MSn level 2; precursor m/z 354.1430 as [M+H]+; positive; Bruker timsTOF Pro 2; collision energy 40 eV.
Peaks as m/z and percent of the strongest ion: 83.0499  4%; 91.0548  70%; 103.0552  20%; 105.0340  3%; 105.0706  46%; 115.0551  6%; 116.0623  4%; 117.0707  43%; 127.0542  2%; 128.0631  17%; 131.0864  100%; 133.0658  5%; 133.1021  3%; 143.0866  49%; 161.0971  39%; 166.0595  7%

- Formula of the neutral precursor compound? C17H18F3N3O2
- Inferred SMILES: O=C(Nc1ccn(CC(F)(F)F)n1)C1(c2ccccc2)CCOCC1
- What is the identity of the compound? 4-phenyl-N-[1-(2,2,2-trifluoroethyl)-1H-pyrazol-3-yl]oxane-4-carboxamide
